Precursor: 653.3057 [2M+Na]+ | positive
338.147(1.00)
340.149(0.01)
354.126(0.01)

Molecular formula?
C17H21N3O3
Parent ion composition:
C34H42N6NaO6+
Instrument:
Bruker timsTOF Pro 2
CE:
20 eV
CCS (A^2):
245.3
